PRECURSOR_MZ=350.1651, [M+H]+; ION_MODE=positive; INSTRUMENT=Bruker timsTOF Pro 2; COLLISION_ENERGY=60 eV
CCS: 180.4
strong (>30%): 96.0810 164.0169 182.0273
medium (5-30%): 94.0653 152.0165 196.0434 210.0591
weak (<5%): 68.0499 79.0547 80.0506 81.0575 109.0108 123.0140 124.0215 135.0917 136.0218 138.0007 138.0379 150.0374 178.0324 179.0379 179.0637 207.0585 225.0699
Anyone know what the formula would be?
C16H23N5O2S
Composition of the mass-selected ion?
C16H24N5O2S+
What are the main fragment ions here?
182.0273 C8H8NO2S+; 164.0169 C8H6NOS+; 152.0165 C7H6NOS+; 96.0810 C6H10N+; 94.0653 C6H8N+
List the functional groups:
ester; tertiary amine; piperidine; thiazole
Structure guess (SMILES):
CCOC(=O)c1csc(C2CCN(Cc3nnc(C)n3C)CC2)n1
